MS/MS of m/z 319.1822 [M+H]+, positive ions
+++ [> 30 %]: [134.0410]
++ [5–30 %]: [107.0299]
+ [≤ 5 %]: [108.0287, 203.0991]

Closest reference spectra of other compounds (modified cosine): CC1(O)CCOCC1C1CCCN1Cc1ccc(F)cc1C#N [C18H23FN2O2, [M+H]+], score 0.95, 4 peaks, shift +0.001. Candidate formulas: C18H23FN2O2 (+1.8 ppm), C17H28ClFO2 (-4.0 ppm), C11H20F2N8O (+6.6 ppm); 24 CHNOPSFCl formulas within 10 ppm. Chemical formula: C18H23FN2O2. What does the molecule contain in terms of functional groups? alcohol, tertiary amine, nitrile, benzene ring, pyrrolidine, aryl fluoride. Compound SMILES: CC1(O)CCOCC1C1CCCN1Cc1cc(F)ccc1C#N. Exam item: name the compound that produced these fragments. 4-fluoro-2-{[2-(4-hydroxy-4-methyloxan-3-yl)pyrrolidin-1-yl]methyl}benzonitrile. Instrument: Bruker timsTOF Pro 2. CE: 60 eV. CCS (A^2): 169.5.
